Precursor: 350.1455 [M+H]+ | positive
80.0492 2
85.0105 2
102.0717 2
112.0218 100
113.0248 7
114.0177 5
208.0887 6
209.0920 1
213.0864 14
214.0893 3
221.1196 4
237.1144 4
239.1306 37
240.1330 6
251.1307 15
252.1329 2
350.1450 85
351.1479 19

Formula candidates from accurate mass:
C16H20FN5OS (+2.8 ppm), C8H19ClF3N9O (+8.3 ppm), C14H20N7O2P (-9.7 ppm); 62 CHNOPSFCl formulas within 10 ppm
So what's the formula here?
C16H20FN5OS
Fragment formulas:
251.1307 C12H16FN4O+; 239.1306 C11H16FN4O+; 112.0218 C5H6NS+
Assigned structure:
Cc1ncsc1CN1CC(F)CC1CN(C)C(=O)c1cnccn1
Which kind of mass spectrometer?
Bruker timsTOF Pro 2
Energy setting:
20 eV
CCS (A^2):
176.6
